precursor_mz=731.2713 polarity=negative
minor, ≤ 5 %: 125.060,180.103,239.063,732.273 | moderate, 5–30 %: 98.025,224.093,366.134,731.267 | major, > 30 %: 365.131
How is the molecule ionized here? [2M-H]-
Mass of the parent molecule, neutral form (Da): 366.1391
Formula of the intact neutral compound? C18H20F2N2O4
Precursor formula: C36H39F4N4O8-
Which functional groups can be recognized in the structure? carboxylic acid, amide, lactam, benzene ring, aryl fluoride
Connectivity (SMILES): O=C(O)C1CCC(NC(=O)C2CC(=O)N(c3ccc(F)cc3F)C2)CC1
MS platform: Bruker timsTOF Pro 2
Energy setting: stepped 20/40/60 eV
CCS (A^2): 275.6
